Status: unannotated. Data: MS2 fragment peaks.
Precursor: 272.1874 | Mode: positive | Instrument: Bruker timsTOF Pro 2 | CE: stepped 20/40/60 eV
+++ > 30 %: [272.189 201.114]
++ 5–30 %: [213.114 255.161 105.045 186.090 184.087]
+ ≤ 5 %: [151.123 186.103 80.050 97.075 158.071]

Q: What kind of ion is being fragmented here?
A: [M+H]+
Q: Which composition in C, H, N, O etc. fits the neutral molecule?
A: C15H21N5
Q: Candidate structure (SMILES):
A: CCc1cc(NCC(C)CN)nc(-c2ccncc2)n1
Q: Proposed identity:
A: N1-[6-ethyl-2-(pyridin-4-yl)pyrimidin-4-yl]-2-methylpropane-1,3-diamine
